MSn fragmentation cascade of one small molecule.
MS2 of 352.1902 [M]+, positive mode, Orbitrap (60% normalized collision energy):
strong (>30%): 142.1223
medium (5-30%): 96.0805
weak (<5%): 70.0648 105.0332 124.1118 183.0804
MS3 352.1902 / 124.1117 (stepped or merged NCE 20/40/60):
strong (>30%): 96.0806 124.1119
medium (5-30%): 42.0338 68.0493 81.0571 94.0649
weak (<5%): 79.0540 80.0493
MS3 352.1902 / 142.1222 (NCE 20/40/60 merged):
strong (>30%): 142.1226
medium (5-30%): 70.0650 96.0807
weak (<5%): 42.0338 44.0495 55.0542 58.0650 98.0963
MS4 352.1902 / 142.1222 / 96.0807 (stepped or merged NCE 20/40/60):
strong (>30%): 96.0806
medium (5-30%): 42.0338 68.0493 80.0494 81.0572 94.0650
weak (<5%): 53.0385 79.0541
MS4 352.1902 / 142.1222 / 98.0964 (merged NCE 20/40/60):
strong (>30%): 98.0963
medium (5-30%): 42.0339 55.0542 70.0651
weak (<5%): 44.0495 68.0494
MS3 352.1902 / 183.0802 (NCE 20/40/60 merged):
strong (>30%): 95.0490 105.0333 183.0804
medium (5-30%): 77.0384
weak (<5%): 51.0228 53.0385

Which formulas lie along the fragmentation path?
C22H26NO3+, minus C14H12O3 gives C8H14N+
C22H26NO3+, minus C14H10O2 gives C8H16NO+, minus C2H6O gives C6H10N+
C22H26NO3+, minus C14H10O2 gives C8H16NO+, minus C2H4O gives C6H12N+
C22H26NO3+, minus C9H15NO2 gives C13H11O+
{"formula": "C22H26NO3+", "smiles": "OC(C(=O)OC1C[N+]2(C)CCC1CC2)(c1ccccc1)c1ccccc1"}
